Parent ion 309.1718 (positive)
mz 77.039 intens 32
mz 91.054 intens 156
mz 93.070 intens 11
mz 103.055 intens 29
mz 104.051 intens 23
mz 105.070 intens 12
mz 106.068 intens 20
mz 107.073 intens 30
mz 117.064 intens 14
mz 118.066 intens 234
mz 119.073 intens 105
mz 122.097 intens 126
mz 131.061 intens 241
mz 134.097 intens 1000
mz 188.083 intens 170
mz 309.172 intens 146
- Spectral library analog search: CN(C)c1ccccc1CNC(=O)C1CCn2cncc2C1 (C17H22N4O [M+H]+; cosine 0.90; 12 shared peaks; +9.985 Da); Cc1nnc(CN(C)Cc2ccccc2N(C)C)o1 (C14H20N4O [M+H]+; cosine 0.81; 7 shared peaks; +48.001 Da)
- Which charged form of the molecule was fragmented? [M+H]+
- Formula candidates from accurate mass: C18H20N4O (+2.6 ppm), C13H26FN2O3P (-6.4 ppm), C15H24N4OS (-8.3 ppm); 24 CHNOPSFCl formulas within 10 ppm
- Which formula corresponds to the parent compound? C18H20N4O
- Deduce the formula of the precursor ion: C18H21N4O+
- Which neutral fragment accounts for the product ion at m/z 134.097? C9H9N3O
- From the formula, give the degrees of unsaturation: 11
- Groups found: amide, aniline nitrogen, benzene ring, pyrazole
- Molecular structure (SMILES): CN(C)c1ccccc1CNC(=O)Cn1ncc2ccccc21
- Which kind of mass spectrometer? Bruker timsTOF Pro 2
- Which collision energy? stepped 20/40/60 eV
- Collision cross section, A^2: 174.6
